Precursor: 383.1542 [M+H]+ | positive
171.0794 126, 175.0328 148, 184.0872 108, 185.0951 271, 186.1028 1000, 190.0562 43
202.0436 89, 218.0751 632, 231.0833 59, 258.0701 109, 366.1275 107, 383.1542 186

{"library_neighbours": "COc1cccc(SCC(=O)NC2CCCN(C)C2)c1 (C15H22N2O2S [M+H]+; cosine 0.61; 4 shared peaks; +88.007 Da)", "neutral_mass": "382.1463", "formula": "C20H22N4O2S", "fragments": "366.1275 C20H20N3O2S+; 258.0701 C13H12N3OS+; 218.0751 C11H12N3S+; 202.0436 C10H8N3S+; 186.1028 C11H12N3+; 184.0872 C11H10N3+", "smiles": "CCc1ccccc1-n1c(COc2ccccc2C)nnc1SCC(N)=O", "name": "A2ti-1", "instrument": "Orbitrap ID-X", "collision_energy": "merged NCE 20/30/60"}
